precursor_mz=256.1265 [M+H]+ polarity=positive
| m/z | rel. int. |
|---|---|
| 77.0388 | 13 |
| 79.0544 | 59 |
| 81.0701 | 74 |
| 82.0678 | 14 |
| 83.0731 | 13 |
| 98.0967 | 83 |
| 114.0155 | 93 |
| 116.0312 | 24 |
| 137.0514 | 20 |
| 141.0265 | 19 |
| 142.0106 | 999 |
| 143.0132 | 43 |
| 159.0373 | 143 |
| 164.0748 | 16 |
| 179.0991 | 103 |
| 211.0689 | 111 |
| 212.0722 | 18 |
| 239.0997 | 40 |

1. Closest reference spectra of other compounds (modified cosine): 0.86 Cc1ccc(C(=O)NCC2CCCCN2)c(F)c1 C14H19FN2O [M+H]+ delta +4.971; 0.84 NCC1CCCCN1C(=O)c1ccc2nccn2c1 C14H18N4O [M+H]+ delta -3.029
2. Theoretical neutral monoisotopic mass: 255.1183
3. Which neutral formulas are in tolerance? C7H21N5OS2 (+1.8 ppm), C12H15F2N3O (+3.5 ppm), C11H20ClF2NO (-3.6 ppm); 12 CHNOPSFCl formulas within 10 ppm
4. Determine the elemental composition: C12H15F2N3O
5. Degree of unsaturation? 6
6. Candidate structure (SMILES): CC1(C)NCCC1NC(=O)c1c(F)cncc1F
7. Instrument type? Bruker timsTOF Pro 2
8. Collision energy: 40 eV
9. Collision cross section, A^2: 154.5
